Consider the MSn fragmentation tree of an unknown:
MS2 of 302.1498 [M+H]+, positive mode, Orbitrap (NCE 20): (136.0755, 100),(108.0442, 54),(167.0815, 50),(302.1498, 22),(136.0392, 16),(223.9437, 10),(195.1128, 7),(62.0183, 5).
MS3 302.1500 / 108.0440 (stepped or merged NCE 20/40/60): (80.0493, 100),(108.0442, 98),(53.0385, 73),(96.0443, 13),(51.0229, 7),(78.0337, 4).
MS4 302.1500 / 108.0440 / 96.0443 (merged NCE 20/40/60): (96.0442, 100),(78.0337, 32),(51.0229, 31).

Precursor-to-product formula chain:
C16H20N3O3+, minus C10H14N2O2 gives C6H6NO+, minus C gives C5H6NO+
FORMULA	C16H19N3O3
SMILES	CCOc1ncccc1CN(C)C(=O)c1ccc(OC)nc1
NAME	N-[(2-ETHOXYPYRIDIN-3-YL)METHYL]-6-METHOXY-N-METHYLPYRIDINE-3-CARBOXAMIDE
